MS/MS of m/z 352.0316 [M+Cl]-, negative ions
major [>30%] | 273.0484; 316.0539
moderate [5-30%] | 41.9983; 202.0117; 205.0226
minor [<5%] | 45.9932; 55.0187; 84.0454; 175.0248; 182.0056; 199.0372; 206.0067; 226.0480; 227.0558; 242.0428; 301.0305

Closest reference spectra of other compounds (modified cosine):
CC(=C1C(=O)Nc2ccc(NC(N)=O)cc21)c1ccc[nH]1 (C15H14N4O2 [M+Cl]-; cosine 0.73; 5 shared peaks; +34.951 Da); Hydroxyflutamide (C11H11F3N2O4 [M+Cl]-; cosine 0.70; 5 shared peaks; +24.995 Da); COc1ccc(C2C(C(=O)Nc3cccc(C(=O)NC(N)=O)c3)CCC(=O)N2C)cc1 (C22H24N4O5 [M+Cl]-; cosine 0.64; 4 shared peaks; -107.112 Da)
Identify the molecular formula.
C12H10F3N3O4
Formula, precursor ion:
C12H10ClF3N3O4-
Marker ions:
41.9983 = cyanate
Top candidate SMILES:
CC1(C)NC(=O)N(c2ccc([N+](=O)[O-])c(C(F)(F)F)c2)C1=O
Record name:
nilutamide
Instrument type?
Orbitrap ID-X, MSn scans merged into one pseudo-MS2
Which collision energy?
merged NCE 15/20/40/60
